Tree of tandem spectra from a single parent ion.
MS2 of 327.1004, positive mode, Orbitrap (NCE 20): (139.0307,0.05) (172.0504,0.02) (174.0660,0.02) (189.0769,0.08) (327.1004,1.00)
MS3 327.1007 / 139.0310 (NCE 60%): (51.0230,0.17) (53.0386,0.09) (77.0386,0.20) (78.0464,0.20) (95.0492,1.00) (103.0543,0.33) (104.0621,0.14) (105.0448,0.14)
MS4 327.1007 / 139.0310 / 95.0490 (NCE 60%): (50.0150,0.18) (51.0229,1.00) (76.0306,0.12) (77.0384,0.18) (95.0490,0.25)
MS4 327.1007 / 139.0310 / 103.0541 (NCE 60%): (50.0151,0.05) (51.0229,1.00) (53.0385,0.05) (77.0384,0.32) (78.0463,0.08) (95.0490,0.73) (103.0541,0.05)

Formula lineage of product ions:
C17H16ClN4O+, minus C9H8N4O gives C8H8Cl+, minus ClH gives C8H7+
Question: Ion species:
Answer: [M+H]+
Question: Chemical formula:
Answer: C17H15ClN4O
Question: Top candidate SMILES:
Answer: CC(NC(=O)c1cn[nH]c1-c1cccnc1)c1ccc(Cl)cc1
